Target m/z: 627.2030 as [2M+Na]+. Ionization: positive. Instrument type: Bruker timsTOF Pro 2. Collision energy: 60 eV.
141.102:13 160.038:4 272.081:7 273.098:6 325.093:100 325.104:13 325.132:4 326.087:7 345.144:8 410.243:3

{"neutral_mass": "302.1067", "formula": "C16H15FN2O3", "precursor_ion": "C32H30F2N4NaO6+", "smiles": "CNC(=O)c1cc(NC(=O)Cc2cccc(O)c2)ccc1F", "name": "2-fluoro-5-[2-(3-hydroxyphenyl)acetamido]-N-methylbenzamide"}
